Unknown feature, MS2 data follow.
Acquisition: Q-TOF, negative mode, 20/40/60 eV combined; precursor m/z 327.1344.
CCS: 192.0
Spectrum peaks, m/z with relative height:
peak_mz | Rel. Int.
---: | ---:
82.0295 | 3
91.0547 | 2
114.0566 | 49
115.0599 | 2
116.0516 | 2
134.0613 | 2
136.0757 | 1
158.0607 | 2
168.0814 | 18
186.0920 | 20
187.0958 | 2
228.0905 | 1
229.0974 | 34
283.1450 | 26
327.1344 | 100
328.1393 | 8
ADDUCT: [M-H]-
FORMULA: C18H20N2O4
SMILES: Cc1ccc(-c2cnc(CCC(=O)N3CCC(C(=O)O)C3)o2)cc1
NAME: 1-{3-[5-(4-methylphenyl)-1,3-oxazol-2-yl]propanoyl}pyrrolidine-3-carboxylic acid
